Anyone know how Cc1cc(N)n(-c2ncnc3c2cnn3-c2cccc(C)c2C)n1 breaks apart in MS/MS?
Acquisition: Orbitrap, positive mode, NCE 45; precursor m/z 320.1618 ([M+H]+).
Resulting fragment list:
320.1617[100] C17H18N7+,
303.1353[8] C17H15N6+,
293.1507[24],
252.1257[9],
239.1162[18],
238.1087[22],
223.0978[9] C13H11N4+,
212.1054[15],
211.0979[15] C12H11N4+,
196.0868[11],
195.0787[13],
169.0753[8],
98.0708[18] C4H8N3+
